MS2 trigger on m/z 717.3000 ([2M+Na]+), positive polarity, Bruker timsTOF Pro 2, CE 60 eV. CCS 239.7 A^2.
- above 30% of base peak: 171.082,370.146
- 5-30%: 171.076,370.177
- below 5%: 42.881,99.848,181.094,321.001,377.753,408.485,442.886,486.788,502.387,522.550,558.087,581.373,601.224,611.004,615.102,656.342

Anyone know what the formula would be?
C19H25NO3S
Label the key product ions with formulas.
370.146 C19H25NNaO3S+
double_bond_equivalents:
8
What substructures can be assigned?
sulfone; methoxy; tertiary amine; benzene ring
Suggested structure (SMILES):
C1CN(Cc2ccc(OC)c3ccccc23)CCC(C)(C)S1(=O)=O
